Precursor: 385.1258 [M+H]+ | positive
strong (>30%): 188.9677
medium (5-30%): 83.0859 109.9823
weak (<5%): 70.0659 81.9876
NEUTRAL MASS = 384.1177
FORMULA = C17H24N2O4S2
PRECURSOR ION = C17H25N2O4S2+
RDBE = 7
SMILES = CS(=O)(=O)c1cc(C(=O)NC2CCN(C(=O)C3CCCCC3)C2)cs1
INSTRUMENT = Bruker timsTOF Pro 2
COLLISION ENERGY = 60 eV
CCS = 199.5
